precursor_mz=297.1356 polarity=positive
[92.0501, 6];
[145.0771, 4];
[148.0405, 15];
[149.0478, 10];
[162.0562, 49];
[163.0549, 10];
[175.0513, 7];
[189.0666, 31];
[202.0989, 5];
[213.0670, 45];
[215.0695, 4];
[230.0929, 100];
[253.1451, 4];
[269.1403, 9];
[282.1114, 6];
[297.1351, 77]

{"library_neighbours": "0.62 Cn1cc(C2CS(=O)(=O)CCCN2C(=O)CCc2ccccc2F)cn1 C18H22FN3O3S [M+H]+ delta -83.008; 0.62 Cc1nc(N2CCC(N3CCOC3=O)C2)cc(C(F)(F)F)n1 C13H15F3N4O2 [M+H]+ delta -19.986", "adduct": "[M+H]+", "neutral_mass": "296.1273", "formula": "C16H16N4O2", "fragments": "282.1114 C15H14N4O2+; 269.1403 C15H17N4O+; 148.0405 C8H6NO2+", "neutral_losses": "CH3 (a methyl radical) to 282.1114; CO (carbon monoxide) to 269.1403", "groups": "aniline nitrogen; benzene ring; pyrimidine", "smiles": "Cc1cc(Nc2ccc3c(c2)oc(=O)n3C)nc(C2CC2)n1", "instrument": "Bruker timsTOF Pro 2", "collision_energy": "40 eV"}
